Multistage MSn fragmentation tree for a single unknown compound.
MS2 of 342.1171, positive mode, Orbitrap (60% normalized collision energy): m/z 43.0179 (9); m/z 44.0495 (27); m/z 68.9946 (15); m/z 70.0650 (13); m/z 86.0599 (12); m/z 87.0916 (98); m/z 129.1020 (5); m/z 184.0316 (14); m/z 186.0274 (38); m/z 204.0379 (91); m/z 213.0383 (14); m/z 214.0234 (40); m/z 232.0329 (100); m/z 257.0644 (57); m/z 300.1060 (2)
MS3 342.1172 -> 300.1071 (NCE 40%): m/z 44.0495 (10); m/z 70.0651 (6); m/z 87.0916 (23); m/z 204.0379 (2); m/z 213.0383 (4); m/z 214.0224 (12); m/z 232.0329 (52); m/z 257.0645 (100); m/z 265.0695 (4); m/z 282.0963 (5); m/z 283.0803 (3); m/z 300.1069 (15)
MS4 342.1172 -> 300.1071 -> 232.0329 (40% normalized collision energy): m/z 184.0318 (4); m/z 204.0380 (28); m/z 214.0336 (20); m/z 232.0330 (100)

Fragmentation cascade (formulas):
C14H15F3N5O2+ -(C2H2O)-> C12H13F3N5O+ -(CH9FN2)-> C11H4F2N3O+
Adduct: [M+H]+
Formula: C14H14F3N5O2
Smiles: C(=O)(c1cncc2[nH]c(C(F)(F)F)nc12)N1CCN(C(C)=O)CC1
